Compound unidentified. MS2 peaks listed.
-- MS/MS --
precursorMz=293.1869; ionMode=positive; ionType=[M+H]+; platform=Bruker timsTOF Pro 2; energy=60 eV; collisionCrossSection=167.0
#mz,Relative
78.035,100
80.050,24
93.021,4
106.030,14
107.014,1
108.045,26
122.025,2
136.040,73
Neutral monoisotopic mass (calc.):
292.1787
PRECURSOR_FORMULA:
C16H25N2O3+
Molecular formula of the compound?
C16H24N2O3
Which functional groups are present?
amide, methoxy, pyridine
Inferred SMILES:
CCCOC1CCCN(C(=O)c2cccnc2OC)CC1
Structure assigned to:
1-(2-methoxypyridine-3-carbonyl)-4-propoxyazepane
